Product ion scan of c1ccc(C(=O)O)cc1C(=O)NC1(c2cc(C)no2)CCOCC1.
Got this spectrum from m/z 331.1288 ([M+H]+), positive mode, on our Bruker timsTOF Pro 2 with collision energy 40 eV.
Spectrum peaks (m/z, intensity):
>30%: 82.030 [C4H4NO+],83.051 [C5H7O+],136.075 [C8H10NO+],166.087 [C9H12NO2+] | 5-30%: 79.053 [C6H7+],81.034 [C5H5O+],95.050 [C6H7O+],105.033 [C7H5O+],108.079,110.061 [C6H8NO+],123.070 [C7H9NO+],149.023 [C8H5O3+],166.050 [C8H8NO3+]
Ion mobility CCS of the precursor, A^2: 240.1
